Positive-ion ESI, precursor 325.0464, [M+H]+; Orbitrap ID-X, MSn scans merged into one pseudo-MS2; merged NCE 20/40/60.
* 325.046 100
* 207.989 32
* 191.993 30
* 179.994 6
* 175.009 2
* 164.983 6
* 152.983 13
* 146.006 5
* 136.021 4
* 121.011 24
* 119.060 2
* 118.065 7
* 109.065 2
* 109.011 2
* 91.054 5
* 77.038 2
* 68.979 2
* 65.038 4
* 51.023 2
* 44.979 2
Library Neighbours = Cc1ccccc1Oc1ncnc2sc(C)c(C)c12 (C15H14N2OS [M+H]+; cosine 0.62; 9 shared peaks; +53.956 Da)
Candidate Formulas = C17H12N2OS2 (+0.1 ppm), C9H14ClN4O5P (+0.3 ppm), C14H8ClF3N4 (+0.5 ppm), C12H5ClN10 (+1.3 ppm), C7H18FN2O5PS2 (+3.8 ppm); 50 CHNOPSFCl formulas within 5 ppm
Formula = C17H12N2OS2
Fragments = 91.054 C7H7+
Rdbe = 13
Smiles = Cc1ccc(-n2cnc3scc(-c4cccs4)c3c2=O)cc1
